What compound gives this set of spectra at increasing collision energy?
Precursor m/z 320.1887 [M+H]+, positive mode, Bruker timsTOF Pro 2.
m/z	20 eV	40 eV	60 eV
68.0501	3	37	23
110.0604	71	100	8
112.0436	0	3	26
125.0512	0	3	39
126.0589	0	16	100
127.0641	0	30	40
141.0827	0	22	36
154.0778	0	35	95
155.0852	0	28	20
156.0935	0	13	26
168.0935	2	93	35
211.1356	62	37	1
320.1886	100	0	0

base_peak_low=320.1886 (C16H23FN5O+); base_peak_high=126.0589 (C6H7FN2+)
Which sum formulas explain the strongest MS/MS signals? 211.1356 C10H16FN4+; 168.0935 C8H11FN3+; 156.0935 C7H11FN3+; 154.0778 C7H9FN3+; 126.0589 C6H7FN2+; 125.0512 C6H6FN2+; 112.0436 C5H5FN2+; 110.0604 C6H8NO+
Which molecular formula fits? C16H22FN5O
Annotation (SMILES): N1(Cc2c(C)noc2C)CCN(c2ncnc(CC)c2F)CC1
